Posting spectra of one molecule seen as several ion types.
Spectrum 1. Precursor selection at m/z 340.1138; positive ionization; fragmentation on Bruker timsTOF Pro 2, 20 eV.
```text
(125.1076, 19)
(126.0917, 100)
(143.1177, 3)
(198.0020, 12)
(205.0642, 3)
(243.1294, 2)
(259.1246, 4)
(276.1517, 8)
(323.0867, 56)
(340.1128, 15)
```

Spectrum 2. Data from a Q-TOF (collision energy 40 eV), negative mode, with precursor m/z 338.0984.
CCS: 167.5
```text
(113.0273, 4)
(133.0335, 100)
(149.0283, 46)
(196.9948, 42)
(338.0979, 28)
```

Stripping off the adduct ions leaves 339.1065 from 340.1138 as [M+H]+, 339.1057 from 338.0984 as [M-H]-.
Elemental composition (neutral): C15H18FN3O3S
Product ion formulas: from the [M+H]+ precursor, 323.0867 C15H16FN2O3S+, 198.0020 C8H5FNO2S+, 126.0917 C7H12NO+, 125.1076 C7H13N2+
Structure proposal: [nH]1cc(S(=O)(=O)N2CCCC(CC(N)=O)C2)c2c(F)cccc12
